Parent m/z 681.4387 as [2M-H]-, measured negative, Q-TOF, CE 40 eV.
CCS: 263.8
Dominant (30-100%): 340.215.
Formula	C19H27N5O
Fragments	340.215 C19H26N5O-
